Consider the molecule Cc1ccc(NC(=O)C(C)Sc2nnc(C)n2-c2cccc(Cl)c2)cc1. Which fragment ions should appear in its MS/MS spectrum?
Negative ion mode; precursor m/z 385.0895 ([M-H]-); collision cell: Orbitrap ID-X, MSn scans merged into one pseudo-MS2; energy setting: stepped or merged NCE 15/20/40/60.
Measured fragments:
tall (>30%): 57.9753	106.0658	113.0049	162.0916	224.0043. medium (5-30%): 55.0183	84.9988	131.0607	151.0062	158.0605	192.0326	192.0480	252.0350. short (<5%): 58.9958	114.0125	297.0897	385.0877.
